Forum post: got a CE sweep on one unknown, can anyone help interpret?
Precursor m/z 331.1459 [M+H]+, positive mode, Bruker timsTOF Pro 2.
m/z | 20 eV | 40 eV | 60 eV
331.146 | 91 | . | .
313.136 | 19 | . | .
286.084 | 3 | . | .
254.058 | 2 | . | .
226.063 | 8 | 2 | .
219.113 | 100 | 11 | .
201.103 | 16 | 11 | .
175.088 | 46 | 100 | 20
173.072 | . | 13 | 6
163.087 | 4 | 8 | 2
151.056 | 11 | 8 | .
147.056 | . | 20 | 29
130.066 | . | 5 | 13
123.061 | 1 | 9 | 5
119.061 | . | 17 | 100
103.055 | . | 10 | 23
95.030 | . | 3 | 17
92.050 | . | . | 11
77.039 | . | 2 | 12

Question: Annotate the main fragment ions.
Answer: 313.136 C18H18FN2O2+; 219.113 C12H15N2O2+; 151.056 C9H8FO+; 147.056 C8H7N2O+; 95.030 C6H4F+
Question: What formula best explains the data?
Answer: C18H19FN2O3
Question: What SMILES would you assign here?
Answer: CCn1c(=O)n(CC(O)COc2ccc(F)cc2)c2ccccc21
